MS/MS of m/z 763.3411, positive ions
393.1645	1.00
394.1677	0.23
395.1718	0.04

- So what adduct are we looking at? [2M+Na]+
- Exact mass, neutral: 370.1753
- Formula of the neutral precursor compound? C18H22N6O3
- Note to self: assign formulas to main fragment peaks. 393.1645 C18H22N6NaO3+
- Double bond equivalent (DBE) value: 11
- Instrument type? Bruker timsTOF Pro 2
- Energy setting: 40 eV
- Collision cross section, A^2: 250.5
